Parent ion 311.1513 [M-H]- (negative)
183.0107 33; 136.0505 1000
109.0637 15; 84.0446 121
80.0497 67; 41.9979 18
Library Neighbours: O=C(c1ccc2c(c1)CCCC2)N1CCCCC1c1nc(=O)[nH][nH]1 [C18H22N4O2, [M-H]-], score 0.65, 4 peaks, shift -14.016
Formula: C17H20N4O2
Rdbe: 10
Smiles: c1(C)[nH]nc(NC(=O)c2ccc(CN3CCCC3=O)cc2)c1C
Instrument: Orbitrap ID-X
Collision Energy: NCE 60%
